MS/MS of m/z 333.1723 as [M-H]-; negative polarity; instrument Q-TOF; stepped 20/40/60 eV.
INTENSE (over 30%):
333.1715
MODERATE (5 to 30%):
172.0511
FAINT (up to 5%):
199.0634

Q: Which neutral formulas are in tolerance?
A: C20H22N4O (+0.6 ppm), C8H25F2N8O2P (-3.1 ppm), C19H26O5 (+4.6 ppm), C14H26F4O4 (+8.5 ppm); 34 CHNOPSFCl formulas within 10 ppm
Q: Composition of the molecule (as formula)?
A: C20H22N4O
Q: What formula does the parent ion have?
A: C20H21N4O-
Q: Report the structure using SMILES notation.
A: c1cc(C(C)(C)C(=O)Nc2cccc(Cn3cncn3)c2)ccc1C
